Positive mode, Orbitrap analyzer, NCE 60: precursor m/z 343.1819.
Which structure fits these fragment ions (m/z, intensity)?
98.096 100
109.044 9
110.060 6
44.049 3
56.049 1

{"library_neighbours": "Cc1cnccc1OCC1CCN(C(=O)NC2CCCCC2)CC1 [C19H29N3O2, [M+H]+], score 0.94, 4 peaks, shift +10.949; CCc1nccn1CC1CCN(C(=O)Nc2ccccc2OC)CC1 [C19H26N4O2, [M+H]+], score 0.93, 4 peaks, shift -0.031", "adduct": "[M+H]+", "candidate_formulas": "C20H23FN2O2 (+0.8 ppm), C13H23FN8S (-1.2 ppm), C11H26N4O8 (-1.3 ppm), C10H21F3N8O2 (+1.9 ppm), C10H24F2N8OS (-4.6 ppm); 22 CHNOPSFCl formulas within 5 ppm", "formula": "C20H23FN2O2", "fragments": "110.060 C6H8NO+; 109.044 C7H6F+; 98.096 C6H12N+", "smiles": "c1ccc(C)c(OCC2CCN(C(=O)Cc3ccc(F)cc3)CC2)n1"}
